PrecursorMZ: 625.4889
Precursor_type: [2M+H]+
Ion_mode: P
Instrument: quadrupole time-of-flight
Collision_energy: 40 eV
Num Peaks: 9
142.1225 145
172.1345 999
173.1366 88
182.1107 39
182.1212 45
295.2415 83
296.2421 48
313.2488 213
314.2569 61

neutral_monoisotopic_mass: 312.2413
Which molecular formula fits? C17H32N2O3
functional_groups: ester, amide, primary amine, piperidine
Top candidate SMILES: C1(C)CCCC(C)N1C(=O)COC(=O)CC(CN)CC(C)C
